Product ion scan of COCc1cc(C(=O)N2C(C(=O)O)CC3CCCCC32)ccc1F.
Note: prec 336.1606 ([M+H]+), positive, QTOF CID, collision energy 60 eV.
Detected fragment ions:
m/z 81.0141  54; 83.0295  29; 91.0548  25; 107.0298  1000 = C7H4F+; 109.0452  185 = C7H6F+; 124.1123  24 = C8H14N+; 137.0402  144 = C8H6FO+; 139.0558  45 = C8H8FO+; 167.0509  150 = C9H8FO2+.
